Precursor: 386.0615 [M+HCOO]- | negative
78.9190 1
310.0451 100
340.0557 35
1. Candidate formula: C15H20BrNO3
2. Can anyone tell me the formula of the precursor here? C16H21BrNO5-
3. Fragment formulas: 340.0557 C15H19BrNO3-; 310.0451 C14H17BrNO2-
4. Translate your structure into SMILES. O=C(CC1CCOCC1)NC(CO)c1cccc(Br)c1
5. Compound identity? N-[1-(3-bromophenyl)-2-hydroxyethyl]-2-(oxan-4-yl)acetamide
6. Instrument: Bruker timsTOF Pro 2
7. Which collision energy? 20 eV
8. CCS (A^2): 184.0
